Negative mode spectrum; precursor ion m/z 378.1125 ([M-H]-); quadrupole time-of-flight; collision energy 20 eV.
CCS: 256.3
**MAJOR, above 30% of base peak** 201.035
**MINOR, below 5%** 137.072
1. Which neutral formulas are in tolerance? C17H21N3O5S (-1.1 ppm), C14H23Cl2N5O3 (+5.2 ppm), C14H19F6NO4 (-5.4 ppm), C12H22ClF4N5S (-6.0 ppm), C11H27FN3O4PS2 (+8.7 ppm); 122 CHNOPSFCl formulas within 10 ppm
2. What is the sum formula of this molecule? C17H21N3O5S
3. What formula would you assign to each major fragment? 137.072 C7H9N2O-
4. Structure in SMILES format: CC(C)(C(=O)O)c1ccc(NS(=O)(=O)c2cnn(C3CCOC3)c2)cc1
